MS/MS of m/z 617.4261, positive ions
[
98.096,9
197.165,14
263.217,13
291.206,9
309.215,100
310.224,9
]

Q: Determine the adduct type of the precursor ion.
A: [2M+H]+
Q: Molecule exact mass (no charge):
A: 308.2100
Q: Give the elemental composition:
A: C17H28N2O3
Q: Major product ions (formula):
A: 309.215 C17H29N2O3+, 291.206 C17H27N2O2+, 197.165 C11H21N2O+, 98.096 C6H12N+
Q: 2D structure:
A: O=C(O)CC1(CN2CCC(CN3CCCCC3=O)CC2)CC1
Q: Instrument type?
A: Bruker timsTOF Pro 2
Q: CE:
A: 60 eV
Q: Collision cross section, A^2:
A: 253.0
